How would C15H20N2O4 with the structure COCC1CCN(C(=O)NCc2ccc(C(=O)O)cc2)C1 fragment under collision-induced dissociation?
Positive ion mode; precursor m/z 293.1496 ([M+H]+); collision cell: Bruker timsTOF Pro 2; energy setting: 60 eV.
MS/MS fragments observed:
67.054, int 4 <C5H7+>
68.050, int 2 <C4H6N+>
77.039, int 34 <C6H5+>
79.054, int 8 <C6H7+>
82.065, int 7 <C5H8N+>
84.081, int 28 <C5H10N+>
107.049, int 100 <C7H7O+>
116.108, int 4 <C6H14NO+>
135.044, int 15 <C8H7O2+>
CCS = 172.0
